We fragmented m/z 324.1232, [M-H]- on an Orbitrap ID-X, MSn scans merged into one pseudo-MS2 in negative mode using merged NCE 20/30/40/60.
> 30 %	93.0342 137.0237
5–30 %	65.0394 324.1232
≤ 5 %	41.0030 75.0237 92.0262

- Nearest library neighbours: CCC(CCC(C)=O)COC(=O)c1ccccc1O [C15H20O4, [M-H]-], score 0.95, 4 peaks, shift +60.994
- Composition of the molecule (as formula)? C19H19NO4
- What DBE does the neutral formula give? 11
- Known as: 4-{2-[(2,3-dihydro-1H-inden-1-yl)formamido]ethoxy}benzoic acid
- Can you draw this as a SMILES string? O=C(O)c1ccc(OCCNC(=O)C2CCc3ccccc32)cc1
